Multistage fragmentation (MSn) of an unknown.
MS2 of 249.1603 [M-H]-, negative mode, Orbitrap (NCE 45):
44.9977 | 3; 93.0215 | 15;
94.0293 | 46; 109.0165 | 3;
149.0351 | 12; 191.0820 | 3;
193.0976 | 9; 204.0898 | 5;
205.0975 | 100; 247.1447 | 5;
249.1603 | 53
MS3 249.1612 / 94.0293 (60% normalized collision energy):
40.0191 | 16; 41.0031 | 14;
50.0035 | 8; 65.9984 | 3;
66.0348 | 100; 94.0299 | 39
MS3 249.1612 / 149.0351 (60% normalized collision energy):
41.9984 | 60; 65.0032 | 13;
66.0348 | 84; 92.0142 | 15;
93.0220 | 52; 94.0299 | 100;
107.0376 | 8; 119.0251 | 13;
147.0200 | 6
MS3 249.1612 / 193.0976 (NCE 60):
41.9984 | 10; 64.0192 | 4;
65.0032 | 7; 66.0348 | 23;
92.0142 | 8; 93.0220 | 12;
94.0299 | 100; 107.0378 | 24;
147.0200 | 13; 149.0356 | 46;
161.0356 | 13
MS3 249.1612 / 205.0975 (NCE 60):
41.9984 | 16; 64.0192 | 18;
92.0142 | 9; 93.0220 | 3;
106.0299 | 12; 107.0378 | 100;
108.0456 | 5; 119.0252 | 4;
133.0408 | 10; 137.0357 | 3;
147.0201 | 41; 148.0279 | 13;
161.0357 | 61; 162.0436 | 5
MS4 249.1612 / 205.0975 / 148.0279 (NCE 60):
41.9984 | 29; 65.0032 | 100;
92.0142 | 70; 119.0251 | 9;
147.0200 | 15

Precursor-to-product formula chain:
C14H21N2O2-, minus C9H17NO gives C5H4NO-
C14H21N2O2-, minus C7H16 gives C7H5N2O2-
C14H21N2O2-, minus C4H8 gives C10H13N2O2-
C14H21N2O2-, minus C3H8 gives C11H13N2O2-, minus C4H9 gives C7H4N2O2-
Formula	C14H22N2O2
Smiles	CC(C)CN(CC(C)C)C(=O)c1cncc(O)c1
